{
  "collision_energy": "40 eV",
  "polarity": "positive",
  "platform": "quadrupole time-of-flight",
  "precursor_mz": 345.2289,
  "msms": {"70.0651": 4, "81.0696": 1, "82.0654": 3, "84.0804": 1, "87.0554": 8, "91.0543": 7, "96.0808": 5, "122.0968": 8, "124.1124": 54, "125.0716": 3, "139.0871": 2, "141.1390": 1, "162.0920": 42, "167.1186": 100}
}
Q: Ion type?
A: [M+H]+
Q: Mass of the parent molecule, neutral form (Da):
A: 344.2212
Q: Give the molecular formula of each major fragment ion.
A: 167.1186 C9H15N2O+, 162.0920 C10H12NO+, 124.1124 C8H14N+
Q: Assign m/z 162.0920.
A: C10H12NO+
Q: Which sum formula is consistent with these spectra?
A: C19H28N4O2
Q: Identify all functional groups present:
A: amide, tertiary amine, urea, benzene ring, piperidine
Q: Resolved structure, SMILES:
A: O=C(Cc1ccccc1)NCCNC(=O)NC1CCN(C2CC2)CC1
Q: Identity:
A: N-(2-{[(1-cyclopropylpiperidin-4-yl)carbamoyl]amino}ethyl)-2-phenylacetamide
